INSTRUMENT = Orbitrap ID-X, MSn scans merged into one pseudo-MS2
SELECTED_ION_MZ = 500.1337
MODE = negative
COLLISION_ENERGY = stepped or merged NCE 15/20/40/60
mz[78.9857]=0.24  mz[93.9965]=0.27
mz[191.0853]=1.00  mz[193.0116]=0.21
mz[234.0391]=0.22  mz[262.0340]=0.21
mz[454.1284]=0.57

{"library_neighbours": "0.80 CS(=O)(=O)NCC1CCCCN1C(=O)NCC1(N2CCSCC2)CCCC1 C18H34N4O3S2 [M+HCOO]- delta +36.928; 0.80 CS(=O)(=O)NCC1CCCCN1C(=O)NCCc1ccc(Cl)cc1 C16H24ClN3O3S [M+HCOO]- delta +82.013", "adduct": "[M+HCOO]-", "candidate_formulas": "C14H26ClN7O6S (+0.3 ppm), C20H18FN7O5 (+0.3 ppm), C20H26FN3O4S2 (+1.4 ppm), C25H20F3NO4 (+2.3 ppm); 126 CHNOPSFCl formulas within 5 ppm", "formula": "C20H26FN3O4S2", "neutral_losses": "CH2O2 (formic acid from the adduct) to 454.1284", "smiles": "CS(=O)(=O)NCC1CCCCN1C(=O)C1CSC2(c3ccc(F)cc3)CCC(=O)N12"}
